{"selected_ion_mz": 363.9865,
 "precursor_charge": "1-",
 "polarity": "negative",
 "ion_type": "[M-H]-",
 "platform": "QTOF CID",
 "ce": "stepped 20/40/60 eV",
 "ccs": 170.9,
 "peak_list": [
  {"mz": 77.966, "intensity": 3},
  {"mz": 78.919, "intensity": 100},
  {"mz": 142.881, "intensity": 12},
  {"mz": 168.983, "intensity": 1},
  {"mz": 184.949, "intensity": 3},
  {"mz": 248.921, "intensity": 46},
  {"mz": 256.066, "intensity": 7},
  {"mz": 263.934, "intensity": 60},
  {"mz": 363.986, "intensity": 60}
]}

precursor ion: C12H15BrNO5S-
fragments: 263.934 C7H7BrNO3S-; 248.921 C7H6BrO3S-; 78.919 Br-
formula: C12H16BrNO5S
smiles: c1(S(=O)(=O)NC(C(=O)O)C(C)C)ccc(OC)cc1Br
name: (2R)-2-(2-bromo-4-methoxybenzenesulfonamido)-3-methylbutanoic acid
